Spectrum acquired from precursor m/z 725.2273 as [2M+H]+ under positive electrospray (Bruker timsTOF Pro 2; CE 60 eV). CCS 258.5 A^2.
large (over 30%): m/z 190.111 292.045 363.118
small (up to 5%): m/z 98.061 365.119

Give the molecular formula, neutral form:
C18H19FN2O3S
Enter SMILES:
c1(NS(=O)(=O)c2cc(F)ccc2C)ccc(C(=O)N2CCCC2)cc1
